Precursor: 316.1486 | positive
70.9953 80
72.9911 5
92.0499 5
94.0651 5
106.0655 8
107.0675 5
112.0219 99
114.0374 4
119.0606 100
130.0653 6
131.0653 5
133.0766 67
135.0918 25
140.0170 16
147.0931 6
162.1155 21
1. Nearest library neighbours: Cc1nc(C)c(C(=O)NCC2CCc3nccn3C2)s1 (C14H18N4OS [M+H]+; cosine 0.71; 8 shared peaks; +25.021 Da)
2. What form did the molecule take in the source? [M+H]+
3. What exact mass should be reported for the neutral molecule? 315.1405
4. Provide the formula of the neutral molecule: C17H21N3OS
5. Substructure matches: amide, aniline nitrogen, benzene ring, thiazole
6. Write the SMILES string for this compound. Cc1nc(CC(=O)N2CC(C)CN(C)c3ccccc32)cs1
7. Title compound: 1-(3,5-dimethyl-2,3,4,5-tetrahydro-1H-1,5-benzodiazepin-1-yl)-2-(2-methyl-1,3-thiazol-4-yl)ethan-1-one
8. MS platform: Bruker timsTOF Pro 2
9. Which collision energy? 60 eV
10. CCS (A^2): 174.5
